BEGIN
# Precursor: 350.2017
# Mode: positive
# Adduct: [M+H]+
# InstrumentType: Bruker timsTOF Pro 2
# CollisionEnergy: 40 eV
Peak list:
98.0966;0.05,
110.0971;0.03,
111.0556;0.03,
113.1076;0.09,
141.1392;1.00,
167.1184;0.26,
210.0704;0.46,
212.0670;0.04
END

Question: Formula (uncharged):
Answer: C17H27N5OS
Question: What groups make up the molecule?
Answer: tertiary amine; urea; pyrrolidine
Question: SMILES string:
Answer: C1C2CCC(CCN1C(=O)Nc1nnc(CC3CCCC3)s1)N2C
